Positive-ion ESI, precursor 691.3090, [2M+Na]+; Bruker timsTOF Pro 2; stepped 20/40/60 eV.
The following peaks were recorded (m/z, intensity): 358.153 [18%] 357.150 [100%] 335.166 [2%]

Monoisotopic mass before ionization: 334.1605. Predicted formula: C17H20F2N4O. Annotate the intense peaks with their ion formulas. 357.150 C17H20F2N4NaO+.
